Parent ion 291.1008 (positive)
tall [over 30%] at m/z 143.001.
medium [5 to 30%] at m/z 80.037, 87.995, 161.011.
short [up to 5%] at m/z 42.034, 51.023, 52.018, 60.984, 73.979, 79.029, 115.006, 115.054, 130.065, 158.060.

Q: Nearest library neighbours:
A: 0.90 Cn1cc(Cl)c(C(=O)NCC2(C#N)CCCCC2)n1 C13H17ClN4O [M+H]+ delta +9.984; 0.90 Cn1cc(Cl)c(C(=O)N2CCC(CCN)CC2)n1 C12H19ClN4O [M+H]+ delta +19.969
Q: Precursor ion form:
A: [M+H]+
Q: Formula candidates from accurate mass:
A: C14H15ClN4O (+0.3 ppm), C9H12F2N6O3 (-1.3 ppm), C10H16FN4O3P (-3.0 ppm), C11H16ClFN4O2 (-3.6 ppm); 22 CHNOPSFCl formulas within 5 ppm
Q: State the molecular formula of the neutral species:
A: C14H15ClN4O
Q: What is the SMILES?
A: Cn1ncc(Cl)c1C(=O)NC1Cc2ccccc2C1N
Q: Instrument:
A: Orbitrap ID-X
Q: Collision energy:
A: NCE 60
